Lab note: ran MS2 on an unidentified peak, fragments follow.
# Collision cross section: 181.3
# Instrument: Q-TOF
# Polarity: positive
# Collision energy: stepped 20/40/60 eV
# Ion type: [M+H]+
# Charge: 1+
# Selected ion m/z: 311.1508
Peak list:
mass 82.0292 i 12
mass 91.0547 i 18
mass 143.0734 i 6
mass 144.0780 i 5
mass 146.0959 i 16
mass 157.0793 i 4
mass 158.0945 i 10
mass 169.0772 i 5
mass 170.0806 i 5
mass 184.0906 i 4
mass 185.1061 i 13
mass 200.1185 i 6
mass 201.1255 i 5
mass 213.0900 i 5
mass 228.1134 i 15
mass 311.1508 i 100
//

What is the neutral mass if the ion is [M+H]+? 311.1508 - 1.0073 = 310.1435 Da.
Neutral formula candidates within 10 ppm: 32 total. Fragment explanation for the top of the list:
C8H20FN8O2P +1.4 ppm, 96%
C17H18N4O2 +1.8 ppm, 97%
C15H23N2O3P -3.6 ppm, 92%
C9H22N6O4S +3.9 ppm, 86%
C10H15FN10O +6.7 ppm, 85%
Tie-break: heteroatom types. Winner C17H18N4O2 (+1.8 ppm, RDBE 11); runner-up C8H20FN8O2P needs more element kinds.
Formulas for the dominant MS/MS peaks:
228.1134 C13H14N3O+, loss of C4H5NO
200.1185 C12H14N3+, loss of C5H5NO2
169.0772 C11H9N2+, loss of C6H10N2O2
91.0547 C7H7+, loss of C10H12N4O2
82.0292 C4H4NO+, loss of C13H15N3O
Answer: N-[5-ethyl-1-(3-methylphenyl)-1H-pyrazol-4-yl]-3-methyl-1,2-oxazole-5-carboxamide; C17H18N4O2; C(C)c1c(NC(=O)c2cc(C)no2)cnn1-c1cccc(C)c1
